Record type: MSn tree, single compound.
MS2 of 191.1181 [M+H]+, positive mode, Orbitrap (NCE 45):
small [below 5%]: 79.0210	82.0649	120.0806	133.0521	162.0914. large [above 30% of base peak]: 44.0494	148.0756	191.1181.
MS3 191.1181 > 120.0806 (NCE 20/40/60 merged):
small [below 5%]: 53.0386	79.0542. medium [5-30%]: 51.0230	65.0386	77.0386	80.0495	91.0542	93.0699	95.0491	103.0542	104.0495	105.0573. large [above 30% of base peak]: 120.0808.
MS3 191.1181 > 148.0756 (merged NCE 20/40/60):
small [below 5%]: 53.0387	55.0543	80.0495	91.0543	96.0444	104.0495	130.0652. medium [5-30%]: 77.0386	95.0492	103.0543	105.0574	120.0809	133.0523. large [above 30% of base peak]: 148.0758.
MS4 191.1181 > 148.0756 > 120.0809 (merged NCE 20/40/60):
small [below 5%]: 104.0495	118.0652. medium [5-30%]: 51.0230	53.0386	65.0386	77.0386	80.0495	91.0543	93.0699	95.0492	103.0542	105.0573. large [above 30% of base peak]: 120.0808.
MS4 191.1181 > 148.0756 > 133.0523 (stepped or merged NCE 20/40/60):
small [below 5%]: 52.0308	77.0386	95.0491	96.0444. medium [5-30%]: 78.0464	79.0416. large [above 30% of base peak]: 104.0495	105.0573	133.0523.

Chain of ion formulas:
C11H15N2O+ -(C3H5NO)-> C8H10N+
C11H15N2O+ -(C2H5N)-> C9H10NO+ -(CO)-> C8H10N+
C11H15N2O+ -(C2H5N)-> C9H10NO+ -(CH3)-> C8H7NO+
{"formula": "C11H14N2O", "class": "Lupin alkaloids / Cytisine and derivatives", "name": "Cytisine", "smiles": "O=c1cccc2n1CC1CNCC2C1", "main_family": "Fabaceae"}
